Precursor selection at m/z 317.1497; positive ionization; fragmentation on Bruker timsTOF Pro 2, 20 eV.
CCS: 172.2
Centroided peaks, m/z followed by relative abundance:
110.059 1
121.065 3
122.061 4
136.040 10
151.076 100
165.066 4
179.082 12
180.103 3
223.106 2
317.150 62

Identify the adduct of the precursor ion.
[M+H]+
Write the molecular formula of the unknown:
C17H20N2O4
Give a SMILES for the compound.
c1cc(OC)cc(OC)c1CN(C)C(=O)c1ccn(C)c(=O)c1
Title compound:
N-[(2,4-dimethoxyphenyl)methyl]-N,1-dimethyl-2-oxo-1,2-dihydropyridine-4-carboxamide
